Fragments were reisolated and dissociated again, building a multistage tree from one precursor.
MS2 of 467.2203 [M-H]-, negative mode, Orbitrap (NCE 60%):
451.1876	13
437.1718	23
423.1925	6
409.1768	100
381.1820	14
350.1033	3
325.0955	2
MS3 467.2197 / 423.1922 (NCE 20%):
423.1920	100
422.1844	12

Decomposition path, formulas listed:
C27H27N6O2-, minus C2H4O gives C25H23N6O-
1. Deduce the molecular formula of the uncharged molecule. C27H28N6O2
2. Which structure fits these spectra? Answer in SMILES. COc1ccc(-c2nc3ccc(-c4nc5ccc(N6CCN(C)CC6)cc5[nH]4)cc3[nH]2)cc1OC
